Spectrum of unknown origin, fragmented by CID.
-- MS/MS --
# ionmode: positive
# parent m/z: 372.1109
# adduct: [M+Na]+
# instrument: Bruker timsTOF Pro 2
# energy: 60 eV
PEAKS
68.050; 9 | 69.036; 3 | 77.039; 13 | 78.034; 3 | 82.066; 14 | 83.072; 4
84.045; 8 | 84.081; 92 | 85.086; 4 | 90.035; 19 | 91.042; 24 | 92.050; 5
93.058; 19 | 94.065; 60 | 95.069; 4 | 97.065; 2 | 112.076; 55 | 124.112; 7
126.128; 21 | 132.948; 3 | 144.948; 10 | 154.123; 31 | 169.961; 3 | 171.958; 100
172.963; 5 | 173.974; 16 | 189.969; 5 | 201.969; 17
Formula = C15H19N5O3S
Smiles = CC1Cc2cc(S(=O)(=O)N3CCC(Cc4nnn[nH]4)C3)ccc2O1
